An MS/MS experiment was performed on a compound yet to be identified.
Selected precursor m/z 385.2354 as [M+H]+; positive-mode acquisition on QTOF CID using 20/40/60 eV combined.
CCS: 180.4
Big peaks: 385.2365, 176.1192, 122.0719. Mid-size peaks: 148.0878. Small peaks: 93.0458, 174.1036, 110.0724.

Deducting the [M+H]+ adduct from the precursor gives 385.2354 - 1.0073 = 384.2281 Da.
Entry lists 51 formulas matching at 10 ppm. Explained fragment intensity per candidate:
C17H29FN6O3 -1.0 ppm, 100%
C20H28N6O2 +2.0 ppm, 100%
C15H29ClN10 +4.2 ppm, 100%
C19H32N2O6 +5.4 ppm, 100%
C15H26F2N10 -7.5 ppm, 100%
On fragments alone C20H28N6O2 and C15H29ClN10 are a draw. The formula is C20H28N6O2 (+2.0 ppm, RDBE 10).
Major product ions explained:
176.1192 C10H14N3+, loss of C10H15N3O2
148.0878 C8H10N3+, loss of C12H19N3O2
122.0719 C6H8N3+, loss of C14H21N3O2
Compound: 5-cyclopropanecarbonyl-1-[1-(4-methylpyrimidin-2-yl)piperidin-4-yl]-octahydro-1H-imidazo[4,5-c]pyridin-2-one. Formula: C20H28N6O2. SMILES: c1(C)ccnc(N2CCC(N3C(=O)NC4CN(C(=O)C5CC5)CCC43)CC2)n1.
